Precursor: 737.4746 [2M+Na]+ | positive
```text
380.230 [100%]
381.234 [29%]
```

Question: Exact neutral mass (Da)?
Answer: 357.2416
Question: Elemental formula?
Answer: C21H31N3O2
Question: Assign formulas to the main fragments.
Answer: 380.230 C21H31N3NaO2+
Question: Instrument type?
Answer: Bruker timsTOF Pro 2
Question: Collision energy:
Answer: stepped 20/40/60 eV
Question: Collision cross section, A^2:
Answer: 268.6
